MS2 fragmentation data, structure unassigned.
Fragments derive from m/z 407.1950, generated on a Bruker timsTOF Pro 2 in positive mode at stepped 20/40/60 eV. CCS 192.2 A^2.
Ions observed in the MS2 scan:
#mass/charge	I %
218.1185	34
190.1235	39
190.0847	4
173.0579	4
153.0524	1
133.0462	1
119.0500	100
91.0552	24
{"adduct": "[M+H]+", "neutral_mass": "406.1868", "formula": "C22H25F3N2O2", "smiles": "Cc1ccccc1C(=O)NC(C(=O)NCCc1ccc(C(F)(F)F)cc1)C(C)C"}
